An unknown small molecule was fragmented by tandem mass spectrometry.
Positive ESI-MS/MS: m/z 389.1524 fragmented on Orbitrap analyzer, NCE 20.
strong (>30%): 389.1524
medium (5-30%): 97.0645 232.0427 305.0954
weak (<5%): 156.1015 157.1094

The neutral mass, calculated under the [M+H]+ assumption, is 389.1524 - 1.0073 = 388.1451 Da.
Taking C20H24N2O4S from the 64 candidates at 5 ppm (-1.4 ppm error, RDBE 10).
Subformula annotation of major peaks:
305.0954 C15H17N2O3S+, loss of C5H8O
232.0427 C12H10NO2S+, loss of C8H15NO2
97.0645 C6H9O+, loss of C14H16N2O3S
Which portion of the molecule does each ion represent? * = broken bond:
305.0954 *CN(CCO*)Cc1csc(-c2ccc(C(=O)OC)cc2)n1
232.0427 *Cc1csc(-c2ccc(C(=O)OC)cc2)n1
97.0645 *CC(*)C1CCCO1
We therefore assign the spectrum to COC(=O)c1ccc(-c2nc(CN3CCOC(C4CCCO4)C3)cs2)cc1, a compound of formula C20H24N2O4S.
